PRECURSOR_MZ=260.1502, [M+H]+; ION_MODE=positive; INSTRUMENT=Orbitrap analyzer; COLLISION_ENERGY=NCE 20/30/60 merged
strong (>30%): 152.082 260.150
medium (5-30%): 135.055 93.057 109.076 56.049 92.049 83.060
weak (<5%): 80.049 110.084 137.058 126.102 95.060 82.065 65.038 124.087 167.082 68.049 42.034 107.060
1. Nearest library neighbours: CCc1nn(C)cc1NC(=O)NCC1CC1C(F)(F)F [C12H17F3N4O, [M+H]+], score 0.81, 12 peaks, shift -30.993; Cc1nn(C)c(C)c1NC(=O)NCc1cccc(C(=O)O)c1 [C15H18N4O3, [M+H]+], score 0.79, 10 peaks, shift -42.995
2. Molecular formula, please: C13H17N5O
3. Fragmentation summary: 152.082 C7H10N3O+; 135.055 C7H7N2O+; 93.057 C6H7N+
4. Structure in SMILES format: Cc1nn(C)c(C)c1NC(=O)NCc1cccnc1
